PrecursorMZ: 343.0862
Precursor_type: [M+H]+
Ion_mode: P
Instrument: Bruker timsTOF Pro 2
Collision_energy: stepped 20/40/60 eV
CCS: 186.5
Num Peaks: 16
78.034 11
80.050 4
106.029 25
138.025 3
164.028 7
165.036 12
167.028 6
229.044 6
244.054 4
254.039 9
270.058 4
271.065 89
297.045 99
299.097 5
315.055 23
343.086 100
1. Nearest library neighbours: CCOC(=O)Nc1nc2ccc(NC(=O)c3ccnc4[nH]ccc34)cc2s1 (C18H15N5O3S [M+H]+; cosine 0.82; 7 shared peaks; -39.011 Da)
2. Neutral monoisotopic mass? 342.0787
3. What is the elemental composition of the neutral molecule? C16H14N4O3S
4. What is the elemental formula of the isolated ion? C16H15N4O3S+
5. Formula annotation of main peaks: 297.045 C14H9N4O2S+, 271.065 C13H11N4OS+, 106.029 C6H4NO+
6. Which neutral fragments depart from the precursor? C2H6O (ethanol) to 297.045
7. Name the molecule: ethyl N-[6-(pyridine-3-amido)-1,3-benzothiazol-2-yl]carbamate
8. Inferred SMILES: c1(NC(=O)c2cccnc2)ccc2nc(NC(=O)OCC)sc2c1
